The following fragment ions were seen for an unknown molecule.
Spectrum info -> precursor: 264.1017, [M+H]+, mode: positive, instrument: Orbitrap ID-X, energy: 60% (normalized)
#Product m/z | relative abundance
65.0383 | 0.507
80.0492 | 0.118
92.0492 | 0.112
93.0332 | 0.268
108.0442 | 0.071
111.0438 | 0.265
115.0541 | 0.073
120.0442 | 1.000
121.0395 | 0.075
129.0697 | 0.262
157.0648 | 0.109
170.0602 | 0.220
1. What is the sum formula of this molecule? C17H13NO2
2. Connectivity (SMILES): Oc1ccccc1N=Cc1c(O)ccc2ccccc12
3. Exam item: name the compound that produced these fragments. HAMNO
